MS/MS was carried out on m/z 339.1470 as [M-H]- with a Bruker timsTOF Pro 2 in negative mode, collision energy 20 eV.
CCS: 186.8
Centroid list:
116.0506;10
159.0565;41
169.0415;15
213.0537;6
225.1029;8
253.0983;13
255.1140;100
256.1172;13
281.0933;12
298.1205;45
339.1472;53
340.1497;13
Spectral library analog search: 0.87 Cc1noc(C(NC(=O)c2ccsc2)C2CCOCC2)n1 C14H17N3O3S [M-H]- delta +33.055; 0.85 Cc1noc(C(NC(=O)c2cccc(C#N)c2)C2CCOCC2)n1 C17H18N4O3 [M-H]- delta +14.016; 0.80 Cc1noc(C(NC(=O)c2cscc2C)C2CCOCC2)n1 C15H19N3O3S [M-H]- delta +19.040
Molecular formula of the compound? C18H20N4O3
Give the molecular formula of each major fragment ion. 298.1205 C16H16N3O3-, 281.0933 C16H13N2O3-, 255.1140 C15H15N2O2-, 253.0983 C15H13N2O2-, 225.1029 C14H13N2O-, 169.0415 C10H5N2O-, 159.0565 C9H7N2O-, 116.0506 C8H6N-
What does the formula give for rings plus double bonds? 11
functional_groups: amide; nitrile; benzene ring
Elucidated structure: Cc1noc(C(NC(=O)c2ccc(C#N)cc2C)C2CCOCC2)n1
